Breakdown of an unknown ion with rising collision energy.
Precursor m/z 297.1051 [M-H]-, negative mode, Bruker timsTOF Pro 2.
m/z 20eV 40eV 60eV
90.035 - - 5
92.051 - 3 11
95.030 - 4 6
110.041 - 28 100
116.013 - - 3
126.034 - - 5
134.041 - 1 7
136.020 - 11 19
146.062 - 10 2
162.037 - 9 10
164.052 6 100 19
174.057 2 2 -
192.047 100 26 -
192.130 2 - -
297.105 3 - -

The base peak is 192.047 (C10H7FNO2-) when the collision energy is low and 110.041 (C6H5FN-) when it is high.
fragments: 192.047 C10H7FNO2-, 164.052 C9H7FNO-, 162.037 C9H5FNO-, 136.020 C7H3FNO-, 110.041 C6H5FN-, 92.051 C6H6N-
formula: C17H15FN2O2
smiles: O=C(Nc1ccc(F)cc1)C1CC(=O)N(c2ccccc2)C1
